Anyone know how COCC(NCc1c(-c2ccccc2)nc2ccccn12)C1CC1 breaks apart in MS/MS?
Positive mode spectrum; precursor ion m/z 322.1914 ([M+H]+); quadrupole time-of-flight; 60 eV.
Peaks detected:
|m/z|Intensität|Zuordnung|
|---|---|---|
|195.0923|100|C13H11N2+|
|91.0555|16||
|168.0813|12||
|167.0736|9||
|78.0352|8|C5H4N+|
|194.0851|8|C13H10N2+|
|207.0928|7|C14H11N2+|
|117.0580|3||
|193.0768|2|C13H9N2+|
